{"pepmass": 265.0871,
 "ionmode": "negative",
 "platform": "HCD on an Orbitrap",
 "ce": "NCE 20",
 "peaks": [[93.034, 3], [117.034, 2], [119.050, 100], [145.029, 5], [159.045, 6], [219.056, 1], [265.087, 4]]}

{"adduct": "[M-H]-", "formula": "C17H14O3", "smiles": "O=C(C=Cc1ccccc1O)C=Cc1ccccc1O", "name": "2-HBA"}
